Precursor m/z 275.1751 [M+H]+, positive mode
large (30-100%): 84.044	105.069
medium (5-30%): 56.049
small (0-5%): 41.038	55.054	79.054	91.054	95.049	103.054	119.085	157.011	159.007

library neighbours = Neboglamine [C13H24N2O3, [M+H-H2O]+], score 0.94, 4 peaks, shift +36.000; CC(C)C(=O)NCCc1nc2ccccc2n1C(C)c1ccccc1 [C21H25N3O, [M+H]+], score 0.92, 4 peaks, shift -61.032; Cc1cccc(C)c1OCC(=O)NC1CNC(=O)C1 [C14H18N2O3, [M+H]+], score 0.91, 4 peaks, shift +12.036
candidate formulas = C16H22N2O2 (-1.1 ppm), C11H23ClN6 (+2.0 ppm), C11H22F4N2O (+3.6 ppm); 5 CHNOPSFCl formulas within 5 ppm
formula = C16H22N2O2
fragments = 105.069 C8H9+, 84.044 C4H6NO+, 56.049 C3H6N+
smiles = Cc1ccccc1CC(C)(C)NC(=O)C1CCC(=O)N1
instrument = Orbitrap ID-X
collision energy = 60% (normalized)
